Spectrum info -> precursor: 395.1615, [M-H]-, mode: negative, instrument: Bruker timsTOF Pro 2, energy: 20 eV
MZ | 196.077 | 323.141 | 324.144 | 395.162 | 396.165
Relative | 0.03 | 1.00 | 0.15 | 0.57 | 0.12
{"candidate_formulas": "C22H24N2O5 (+0.6 ppm), C15H21FN8O4 (+4.5 ppm), C16H27F6O2P (+8.8 ppm); 116 CHNOPSFCl formulas within 10 ppm", "formula": "C22H24N2O5", "fragments": "323.141 C19H19N2O3-", "smiles": "C1(CN(CCC(=O)O)C(=O)c2ccc(C(=O)Nc3ccccc3)cc2)CCCO1", "name": "3-{N-[(oxolan-2-yl)methyl]-1-[4-(phenylcarbamoyl)phenyl]formamido}propanoic acid"}
